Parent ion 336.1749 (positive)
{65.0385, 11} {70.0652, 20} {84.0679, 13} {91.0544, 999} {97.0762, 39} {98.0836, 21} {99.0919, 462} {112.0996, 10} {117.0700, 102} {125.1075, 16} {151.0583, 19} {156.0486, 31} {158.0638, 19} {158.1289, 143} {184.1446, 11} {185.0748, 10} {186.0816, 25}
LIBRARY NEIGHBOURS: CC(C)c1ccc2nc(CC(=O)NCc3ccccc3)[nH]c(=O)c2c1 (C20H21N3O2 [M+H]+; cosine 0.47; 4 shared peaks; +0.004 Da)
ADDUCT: [M+H]+
FORMULA: C17H25N3O2S
PRECURSOR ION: C17H26N3O2S+
SMILES: CNC(=O)CN1CCN(C(=O)C(C)SCc2ccccc2)CC1
INSTRUMENT: Bruker timsTOF Pro 2
COLLISION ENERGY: 40 eV
CCS: 177.4
